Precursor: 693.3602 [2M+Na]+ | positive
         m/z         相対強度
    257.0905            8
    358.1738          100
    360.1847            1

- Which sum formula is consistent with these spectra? C17H25N3O4
- Main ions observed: 358.1738 C17H25N3NaO4+, 257.0905 C12H14N2NaO3+
- Can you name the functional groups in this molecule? amide, alcohol, urea, benzene ring, pyrrolidine
- Structure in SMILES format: CN(C)C(=O)COc1cccc(CNC(=O)N2CCC(C)(O)C2)c1
- MS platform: Bruker timsTOF Pro 2
- Collision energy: 20/40/60 eV combined
- CCS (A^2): 252.6
